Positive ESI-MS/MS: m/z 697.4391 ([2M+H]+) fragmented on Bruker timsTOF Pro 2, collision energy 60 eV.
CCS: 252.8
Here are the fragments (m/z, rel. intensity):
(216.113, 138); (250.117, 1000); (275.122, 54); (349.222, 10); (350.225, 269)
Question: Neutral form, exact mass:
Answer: 348.2161
Question: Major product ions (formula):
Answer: 250.117 C12H16N3O3+; 216.113 C12H14N3O+
Question: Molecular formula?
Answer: C18H28N4O3
Question: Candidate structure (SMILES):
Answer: Cn1nc(C(=O)N2CCC(C)(C)C2)c(O)c1C(=O)N1CCC(C)(C)C1
Question: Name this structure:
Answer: 3,5-bis(3,3-dimethylpyrrolidine-1-carbonyl)-1-methyl-1H-pyrazol-4-ol
